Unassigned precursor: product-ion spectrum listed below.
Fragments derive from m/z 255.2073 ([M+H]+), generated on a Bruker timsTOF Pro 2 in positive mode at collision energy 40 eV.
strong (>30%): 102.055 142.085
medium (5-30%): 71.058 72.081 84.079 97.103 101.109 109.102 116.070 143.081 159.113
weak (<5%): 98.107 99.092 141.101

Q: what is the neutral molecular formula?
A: C14H26N2O2
Q: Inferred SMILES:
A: CC1CN(C(=O)COC2CCCCC2C)CCN1
Q: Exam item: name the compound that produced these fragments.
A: 2-[(2-methylcyclohexyl)oxy]-1-(3-methylpiperazin-1-yl)ethan-1-one
